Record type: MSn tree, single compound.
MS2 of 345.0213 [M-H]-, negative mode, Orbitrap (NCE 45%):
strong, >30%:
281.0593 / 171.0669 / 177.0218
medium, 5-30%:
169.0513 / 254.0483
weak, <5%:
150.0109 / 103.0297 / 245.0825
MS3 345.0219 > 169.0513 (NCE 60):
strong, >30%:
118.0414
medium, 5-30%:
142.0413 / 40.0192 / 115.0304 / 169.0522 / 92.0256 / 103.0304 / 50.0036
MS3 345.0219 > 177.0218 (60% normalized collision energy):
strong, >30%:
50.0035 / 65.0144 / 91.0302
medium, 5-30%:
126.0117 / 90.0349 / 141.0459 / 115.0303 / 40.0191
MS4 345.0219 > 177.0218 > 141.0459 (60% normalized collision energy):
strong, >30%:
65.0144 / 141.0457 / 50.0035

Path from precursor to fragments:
C15H10ClN4O2S- -(C6H5ClO2S)-> C9H5N4-
1. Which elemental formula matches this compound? C15H11ClN4O2S
2. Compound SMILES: Clc1cccc(S(=O)(=O)Nc2ccc(-c3cncnc3)cn2)c1
